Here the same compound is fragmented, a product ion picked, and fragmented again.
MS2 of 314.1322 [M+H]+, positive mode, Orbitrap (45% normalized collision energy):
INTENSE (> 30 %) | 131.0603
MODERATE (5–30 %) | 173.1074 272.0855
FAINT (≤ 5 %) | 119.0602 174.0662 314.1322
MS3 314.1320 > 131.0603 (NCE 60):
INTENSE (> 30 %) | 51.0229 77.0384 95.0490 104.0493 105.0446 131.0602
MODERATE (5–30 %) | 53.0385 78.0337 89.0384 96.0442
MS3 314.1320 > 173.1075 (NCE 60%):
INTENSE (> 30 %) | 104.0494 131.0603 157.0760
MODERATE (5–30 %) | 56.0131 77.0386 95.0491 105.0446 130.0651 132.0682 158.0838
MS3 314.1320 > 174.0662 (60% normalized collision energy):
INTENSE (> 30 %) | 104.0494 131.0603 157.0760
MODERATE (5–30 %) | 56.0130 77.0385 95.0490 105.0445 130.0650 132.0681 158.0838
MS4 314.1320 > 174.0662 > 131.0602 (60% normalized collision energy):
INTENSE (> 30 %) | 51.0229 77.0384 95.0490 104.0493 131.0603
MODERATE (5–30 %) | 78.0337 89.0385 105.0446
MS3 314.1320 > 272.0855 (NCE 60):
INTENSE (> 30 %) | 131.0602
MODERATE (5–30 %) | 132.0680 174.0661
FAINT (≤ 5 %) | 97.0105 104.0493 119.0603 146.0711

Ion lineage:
C17H20N3OS+ -(C9H13NOS)-> C8H7N2+
C17H20N3OS+ -(C6H7NOS)-> C11H13N2+
C17H20N3OS+ -(C8H12S)-> C9H8N3O+ -(CHNO)-> C8H7N2+
C17H20N3OS+ -(C3H6)-> C14H14N3OS+
{"formula": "C17H19N3OS", "name": "N-{[1-(PROPAN-2-YL)-1H-1,3-BENZODIAZOL-5-YL]METHYL}-2-(THIOPHEN-3-YL)ACETAMIDE", "smiles": "CC(C)n1cnc2cc(CNC(=O)Cc3ccsc3)ccc21"}
